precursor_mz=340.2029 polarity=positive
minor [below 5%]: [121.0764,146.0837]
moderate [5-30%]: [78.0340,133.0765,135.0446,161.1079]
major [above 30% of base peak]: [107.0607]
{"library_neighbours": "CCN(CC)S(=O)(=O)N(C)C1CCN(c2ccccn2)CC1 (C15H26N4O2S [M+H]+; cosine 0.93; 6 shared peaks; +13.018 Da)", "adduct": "[M+H]+", "formula": "C20H25N3O2", "fragments": "161.1079 C10H13N2+, 135.0446 C8H7O2+, 133.0765 C8H9N2+, 107.0607 C6H7N2+, 78.0340 C5H4N+", "smiles": "Cc1ccc(OCC(=O)N(C)C2CCN(c3ccccn3)CC2)cc1", "instrument": "Bruker timsTOF Pro 2", "collision_energy": "40 eV", "ccs": "178.4"}
